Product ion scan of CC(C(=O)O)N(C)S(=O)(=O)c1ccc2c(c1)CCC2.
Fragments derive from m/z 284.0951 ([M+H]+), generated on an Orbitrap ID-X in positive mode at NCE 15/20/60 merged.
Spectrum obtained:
mass 56.0492; ab 23
mass 58.0648; ab 746
mass 79.0209; ab 20
mass 91.0538; ab 244
mass 98.0597; ab 28
mass 115.0538; ab 564
mass 116.0616; ab 28
mass 117.0695; ab 71
mass 135.0800; ab 365
mass 181.0315; ab 135
mass 224.1263; ab 55
mass 238.0896; ab 999
mass 284.0956; ab 33
